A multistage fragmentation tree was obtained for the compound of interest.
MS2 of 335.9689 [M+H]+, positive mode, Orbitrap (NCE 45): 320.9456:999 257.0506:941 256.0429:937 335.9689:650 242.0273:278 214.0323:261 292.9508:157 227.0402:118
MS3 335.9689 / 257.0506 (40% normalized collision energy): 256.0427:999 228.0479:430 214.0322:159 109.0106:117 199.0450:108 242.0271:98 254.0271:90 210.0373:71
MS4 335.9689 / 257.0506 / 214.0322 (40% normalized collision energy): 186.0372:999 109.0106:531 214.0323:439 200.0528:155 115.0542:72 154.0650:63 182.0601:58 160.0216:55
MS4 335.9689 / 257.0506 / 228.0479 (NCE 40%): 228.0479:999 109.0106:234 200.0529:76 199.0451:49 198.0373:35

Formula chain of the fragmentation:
C14H11BrNO2S+, minus Br gives C14H11NO2S+, minus C2H3O gives C12H8NOS+
C14H11BrNO2S+, minus Br gives C14H11NO2S+, minus CHO gives C13H10NOS+
Formula: C14H10BrNO2S
Smiles: COc1cc(-c2nc3ccccc3s2)cc(Br)c1O
Name: 4-(1,3-benzothiazol-2-yl)-2-bromo-6-methoxyphenol
